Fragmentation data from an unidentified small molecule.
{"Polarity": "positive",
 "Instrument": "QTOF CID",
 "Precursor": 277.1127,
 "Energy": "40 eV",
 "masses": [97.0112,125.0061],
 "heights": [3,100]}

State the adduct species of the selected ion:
[M+H]+
Formula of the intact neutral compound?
C13H16N4OS
Tentative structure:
Cc1ccsc1C(=O)N1CCCC(n2cncn2)C1
Identified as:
1-(3-methylthiophene-2-carbonyl)-3-(1H-1,2,4-triazol-1-yl)piperidine
